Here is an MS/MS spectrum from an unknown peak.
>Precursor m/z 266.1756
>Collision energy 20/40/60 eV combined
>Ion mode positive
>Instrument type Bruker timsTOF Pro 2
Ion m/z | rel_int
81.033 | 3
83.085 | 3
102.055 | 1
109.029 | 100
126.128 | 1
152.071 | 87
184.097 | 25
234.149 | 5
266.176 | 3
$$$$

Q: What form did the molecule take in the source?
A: [M+H]+
Q: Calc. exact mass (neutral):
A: 265.1678
Q: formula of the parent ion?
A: C15H24NO3+
Q: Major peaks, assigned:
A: 234.149 C14H20NO2+, 184.097 C9H14NO3+, 152.071 C8H10NO2+, 109.029 C6H5O2+, 83.085 C6H11+
Q: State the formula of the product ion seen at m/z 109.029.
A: C6H5O2+
Q: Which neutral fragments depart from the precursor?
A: CH4O (methanol) to 234.149
Q: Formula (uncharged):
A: C15H23NO3
Q: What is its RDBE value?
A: 5
Q: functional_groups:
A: amide; methoxy; furan
Q: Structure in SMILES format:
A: COCCN(C(=O)c1occc1C)C1CCC(C)C1
